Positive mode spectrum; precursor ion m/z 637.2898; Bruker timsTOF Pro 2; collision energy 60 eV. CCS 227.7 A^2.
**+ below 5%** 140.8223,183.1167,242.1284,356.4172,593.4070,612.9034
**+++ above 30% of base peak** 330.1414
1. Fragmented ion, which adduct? [2M+Na]+
2. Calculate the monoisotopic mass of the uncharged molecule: 307.1508
3. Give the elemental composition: C13H20F3N3O2
